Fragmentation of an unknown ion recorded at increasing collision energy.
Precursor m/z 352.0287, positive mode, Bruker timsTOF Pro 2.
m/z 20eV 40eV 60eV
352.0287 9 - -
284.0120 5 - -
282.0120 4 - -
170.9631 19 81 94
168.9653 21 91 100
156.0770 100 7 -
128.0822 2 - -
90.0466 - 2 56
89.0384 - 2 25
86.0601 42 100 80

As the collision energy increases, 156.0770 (C6H10N3O2+) gives way to 168.9653 (C7H6Br+) as the dominant ion.
Which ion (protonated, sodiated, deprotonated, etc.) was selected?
[M+H]+
Annotate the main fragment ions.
168.9653 C7H6Br+; 156.0770 C6H10N3O2+; 90.0466 C7H6+; 89.0384 C7H5+; 86.0601 C4H8NO+
Chemical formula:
C14H14BrN3O3
Output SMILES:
O=C(Cc1ccccc1Br)N1CCOCC1c1ncon1
Title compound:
2-(2-bromophenyl)-1-[3-(1,2,4-oxadiazol-3-yl)morpholin-4-yl]ethan-1-one
